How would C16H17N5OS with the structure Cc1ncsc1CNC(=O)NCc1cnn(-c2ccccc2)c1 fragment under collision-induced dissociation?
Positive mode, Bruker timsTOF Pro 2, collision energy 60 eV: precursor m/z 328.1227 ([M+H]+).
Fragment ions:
113.030	100	C5H7NS+
155.028	75	C6H7N2OS+
157.076	46	C10H9N2+
112.022	43	C5H6NS+
130.066	41
77.039	37	C6H5+
128.050	26	C9H6N+
100.022	23	C4H6NS+
CCS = 170.3
